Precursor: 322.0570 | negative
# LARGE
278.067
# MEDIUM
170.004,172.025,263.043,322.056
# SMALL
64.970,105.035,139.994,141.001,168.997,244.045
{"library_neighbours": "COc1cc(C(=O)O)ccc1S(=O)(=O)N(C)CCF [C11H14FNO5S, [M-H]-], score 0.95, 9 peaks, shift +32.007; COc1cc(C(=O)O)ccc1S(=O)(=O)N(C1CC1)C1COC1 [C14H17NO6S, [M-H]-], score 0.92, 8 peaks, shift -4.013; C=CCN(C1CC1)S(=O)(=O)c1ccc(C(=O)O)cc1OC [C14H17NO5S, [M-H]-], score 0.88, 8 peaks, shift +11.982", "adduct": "[M-H]-", "formula": "C12H15F2NO5S", "precursor_ion": "C12H14F2NO5S-", "fragments": "278.067 C11H14F2NO3S-, 263.043 C10H11F2NO3S-, 244.045 C10H11FNO3S-, 168.997 C7H5O3S-", "groups": "carboxylic acid; methoxy; sulfonamide; benzene ring", "smiles": "O=S(=O)(c1ccc(C(=O)O)cc1OC)N(CC)CC(F)F", "instrument": "Bruker timsTOF Pro 2", "collision_energy": "stepped 20/40/60 eV", "ccs": "171.5"}
